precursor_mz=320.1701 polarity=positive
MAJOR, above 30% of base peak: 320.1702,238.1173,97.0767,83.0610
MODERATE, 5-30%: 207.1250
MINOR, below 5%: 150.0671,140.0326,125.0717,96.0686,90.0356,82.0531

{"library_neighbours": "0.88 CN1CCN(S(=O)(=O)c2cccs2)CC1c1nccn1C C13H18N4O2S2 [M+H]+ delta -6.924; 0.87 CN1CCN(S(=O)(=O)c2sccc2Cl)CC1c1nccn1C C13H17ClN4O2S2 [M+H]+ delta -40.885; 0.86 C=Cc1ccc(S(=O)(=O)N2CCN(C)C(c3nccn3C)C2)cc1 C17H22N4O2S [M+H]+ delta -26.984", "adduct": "[M+H]+", "formula": "C13H20F3N5O", "fragments": "238.1173 C9H15F3N3O+; 207.1250 C10H15N4O+; 140.0326 C4H5F3NO+; 97.0767 C5H9N2+; 83.0610 C4H7N2+", "groups": "tertiary amine, urea, piperazine, imidazole, trifluoromethyl", "smiles": "CN(CC(F)(F)F)C(=O)N1CCN(C)C(c2nccn2C)C1", "instrument": "Bruker timsTOF Pro 2", "collision_energy": "stepped 20/40/60 eV", "ccs": "162.9"}
